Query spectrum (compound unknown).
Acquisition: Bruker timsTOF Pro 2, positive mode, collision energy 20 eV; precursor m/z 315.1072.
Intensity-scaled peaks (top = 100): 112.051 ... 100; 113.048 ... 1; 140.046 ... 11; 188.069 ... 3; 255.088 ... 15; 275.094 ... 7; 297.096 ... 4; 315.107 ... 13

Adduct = [M+H]+
Fragments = 297.096 C13H12F3N4O+; 275.094 C13H12FN4O2+; 255.088 C13H11N4O2+; 140.046 C5H6N3O2+; 112.051 C4H6N3O+
Neutral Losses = H2O (water) to 297.096
Formula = C13H13F3N4O2
Smiles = Cc1cccc(C(F)(F)F)c1NC(=O)Cn1ncn(C)c1=O
